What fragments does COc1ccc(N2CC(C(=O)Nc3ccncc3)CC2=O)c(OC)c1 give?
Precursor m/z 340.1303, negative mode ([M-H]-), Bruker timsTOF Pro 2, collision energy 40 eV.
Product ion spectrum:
above 30% of base peak: 93.046 [C5H5N2-] / 147.056 [C8H7N2O-] / 175.052 [C9H7N2O2-]
5-30%: 78.034 [C5H4N-] / 104.050 [C7H6N-] / 132.045 [C8H6NO-] / 164.035 [C8H6NO3-] / 174.043 [C9H6N2O2-] / 176.036 [C9H6NO3-] / 191.059 [C10H9NO3-] / 204.030 / 234.078 [C12H12NO4-]
below 5%: 122.025 / 149.012 / 174.056 [C10H8NO2-] / 219.051
CCS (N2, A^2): 187.8
